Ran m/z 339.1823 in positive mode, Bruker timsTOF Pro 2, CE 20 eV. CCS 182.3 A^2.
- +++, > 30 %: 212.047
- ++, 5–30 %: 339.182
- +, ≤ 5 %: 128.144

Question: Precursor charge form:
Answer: [M+H]+
Question: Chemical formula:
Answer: C19H22N4O2
Question: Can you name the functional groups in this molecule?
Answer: amide, benzene ring, pyrazole, pyrimidine
Question: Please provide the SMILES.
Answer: C1CC1N(CCC(C)C)C(=O)c1c[nH]n2c1nc(=O)c1ccccc12
